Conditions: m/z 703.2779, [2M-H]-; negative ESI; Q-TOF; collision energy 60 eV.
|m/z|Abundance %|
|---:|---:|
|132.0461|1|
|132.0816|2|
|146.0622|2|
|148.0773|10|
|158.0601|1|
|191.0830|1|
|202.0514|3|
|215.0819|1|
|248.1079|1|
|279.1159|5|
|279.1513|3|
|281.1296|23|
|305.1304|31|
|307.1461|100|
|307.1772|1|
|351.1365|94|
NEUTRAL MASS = 352.1423
FORMULA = C20H20N2O4
SMILES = CN(C)C(=O)c1cccc(C(=O)Nc2ccc(C3CC3C(=O)O)cc2)c1
